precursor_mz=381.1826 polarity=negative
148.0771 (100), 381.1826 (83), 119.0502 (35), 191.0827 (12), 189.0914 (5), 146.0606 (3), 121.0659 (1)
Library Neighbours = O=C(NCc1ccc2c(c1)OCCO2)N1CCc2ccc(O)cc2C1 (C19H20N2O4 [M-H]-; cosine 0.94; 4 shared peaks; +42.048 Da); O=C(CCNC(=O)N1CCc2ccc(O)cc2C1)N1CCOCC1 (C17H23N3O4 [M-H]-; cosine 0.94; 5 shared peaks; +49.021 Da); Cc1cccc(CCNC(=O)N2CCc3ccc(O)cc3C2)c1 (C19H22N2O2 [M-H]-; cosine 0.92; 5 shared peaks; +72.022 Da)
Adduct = [M-H]-
Formula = C22H26N2O4
Precursor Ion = C22H25N2O4-
Smiles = C1CN(C(=O)NC(c2ccc3c(c2)OCCO3)C(C)C)Cc2cc(O)ccc21
Name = N-[1-(2,3-dihydro-1,4-benzodioxin-6-yl)-2-methylpropyl]-7-hydroxy-1,2,3,4-tetrahydroisoquinoline-2-carboxamide
Instrument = Bruker timsTOF Pro 2
Collision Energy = stepped 20/40/60 eV
Ccs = 187.8
